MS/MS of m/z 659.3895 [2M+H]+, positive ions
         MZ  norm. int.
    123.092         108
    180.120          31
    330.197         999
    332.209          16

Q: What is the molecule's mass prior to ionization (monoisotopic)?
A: 329.1903
Q: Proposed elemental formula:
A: C19H24FN3O
Q: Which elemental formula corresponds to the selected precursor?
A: C38H49F2N6O2+
Q: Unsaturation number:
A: 9
Q: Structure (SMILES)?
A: Cc1n[nH]c(C)c1C(C)C(=O)N1CCC(c2ccccc2F)CC1
Q: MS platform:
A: Bruker timsTOF Pro 2
Q: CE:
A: stepped 20/40/60 eV
Q: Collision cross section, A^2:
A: 263.6
